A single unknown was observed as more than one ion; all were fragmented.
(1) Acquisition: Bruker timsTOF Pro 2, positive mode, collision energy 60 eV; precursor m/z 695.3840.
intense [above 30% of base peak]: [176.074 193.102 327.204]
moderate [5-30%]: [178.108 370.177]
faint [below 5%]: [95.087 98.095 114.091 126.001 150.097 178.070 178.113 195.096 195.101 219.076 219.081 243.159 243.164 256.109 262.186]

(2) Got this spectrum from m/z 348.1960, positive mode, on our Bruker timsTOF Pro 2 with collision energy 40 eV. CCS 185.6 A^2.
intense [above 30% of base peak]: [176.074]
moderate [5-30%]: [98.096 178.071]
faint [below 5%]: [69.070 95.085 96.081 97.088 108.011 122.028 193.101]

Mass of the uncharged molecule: 347.1884 from 695.3840 as [2M+H]+, 347.1887 from 348.1960 as [M+H]+.
1. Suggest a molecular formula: C15H29N3O4S
2. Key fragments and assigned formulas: from the [M+H]+ precursor, 176.074 C7H14NO2S+; 98.096 C6H12N+; 97.088 C6H11N+; 96.081 C6H10N+; 95.085 C7H11+
3. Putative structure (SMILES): CS(=O)(=O)N1CCC(CNC(=O)NC2CCC(CO)CC2)CC1
